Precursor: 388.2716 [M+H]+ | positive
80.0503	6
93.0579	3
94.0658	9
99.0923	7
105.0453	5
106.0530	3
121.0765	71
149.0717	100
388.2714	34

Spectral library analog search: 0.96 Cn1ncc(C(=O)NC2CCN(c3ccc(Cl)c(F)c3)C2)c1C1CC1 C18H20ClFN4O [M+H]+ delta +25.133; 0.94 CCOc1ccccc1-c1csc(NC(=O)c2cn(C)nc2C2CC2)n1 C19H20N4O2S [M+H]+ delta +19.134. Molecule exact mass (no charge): 387.2634. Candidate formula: C21H33N5O2. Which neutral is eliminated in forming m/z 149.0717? C13H25N3O. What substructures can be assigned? amide; tertiary amine; piperazine; pyrazole. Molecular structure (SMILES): C(=O)(c1cnn(C)c1C1CC1)N1CCN(CC(=O)NC2CCCC(C)C2)CC1. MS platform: Bruker timsTOF Pro 2. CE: stepped 20/40/60 eV. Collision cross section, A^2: 212.3.
